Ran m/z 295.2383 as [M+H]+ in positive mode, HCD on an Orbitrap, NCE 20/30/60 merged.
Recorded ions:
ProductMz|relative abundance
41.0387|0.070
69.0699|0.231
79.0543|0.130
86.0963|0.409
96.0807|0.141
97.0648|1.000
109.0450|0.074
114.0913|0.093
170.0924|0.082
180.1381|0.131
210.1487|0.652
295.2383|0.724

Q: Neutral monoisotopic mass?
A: 294.2307
Q: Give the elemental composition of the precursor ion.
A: C17H31N2O2+
Q: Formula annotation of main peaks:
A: 210.1487 C12H20NO2+, 97.0648 C6H9O+, 96.0807 C6H10N+, 86.0963 C5H12N+, 69.0699 C5H9+
Q: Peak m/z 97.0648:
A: C6H9O+
Q: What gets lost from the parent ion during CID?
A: C5H11N (piperidine) to 210.1487
Q: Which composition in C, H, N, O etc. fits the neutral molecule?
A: C17H30N2O2
Q: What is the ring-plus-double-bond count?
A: 4
Q: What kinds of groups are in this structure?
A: amide, tertiary amine, piperidine
Q: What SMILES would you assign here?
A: CC1(C)CC1C(=O)NCC1(N2CCCCC2)CCOCC1
